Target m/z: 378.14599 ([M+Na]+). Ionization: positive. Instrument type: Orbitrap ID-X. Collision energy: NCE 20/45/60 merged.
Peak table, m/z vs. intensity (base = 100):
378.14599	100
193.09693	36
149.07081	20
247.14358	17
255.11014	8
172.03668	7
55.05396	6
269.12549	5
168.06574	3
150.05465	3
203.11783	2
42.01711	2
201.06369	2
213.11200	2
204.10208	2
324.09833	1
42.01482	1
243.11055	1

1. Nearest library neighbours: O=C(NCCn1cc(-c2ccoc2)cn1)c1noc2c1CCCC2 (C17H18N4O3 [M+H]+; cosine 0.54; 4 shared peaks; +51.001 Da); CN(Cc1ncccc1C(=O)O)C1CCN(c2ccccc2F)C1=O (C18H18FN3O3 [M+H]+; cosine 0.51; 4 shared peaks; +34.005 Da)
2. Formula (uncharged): C16H25N3O4S
3. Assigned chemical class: Organoheterocyclic compounds > Pyridines and derivatives > Pyridinecarboxylic acids and derivatives
4. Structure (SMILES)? Cc1cc(C)n(CC2CC2)c(=O)c1C(=O)NCCS(=O)(=O)N(C)C
